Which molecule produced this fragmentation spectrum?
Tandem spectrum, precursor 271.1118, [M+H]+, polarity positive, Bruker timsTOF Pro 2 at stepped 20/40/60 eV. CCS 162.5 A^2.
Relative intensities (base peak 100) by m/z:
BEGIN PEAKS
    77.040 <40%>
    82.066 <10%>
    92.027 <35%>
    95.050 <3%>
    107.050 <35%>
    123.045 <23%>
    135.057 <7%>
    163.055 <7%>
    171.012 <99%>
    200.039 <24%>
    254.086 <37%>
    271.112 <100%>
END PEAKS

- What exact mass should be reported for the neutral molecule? 270.1038
- Precursor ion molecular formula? C12H19N2O3S+
- How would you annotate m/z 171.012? C7H7O3S+
- Give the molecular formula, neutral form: C12H18N2O3S
- Annotated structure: C1CN(S(=O)(=O)c2ccc(OC)cc2)CC1CN
- What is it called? 1-[1-(4-methoxybenzenesulfonyl)pyrrolidin-3-yl]methanamine
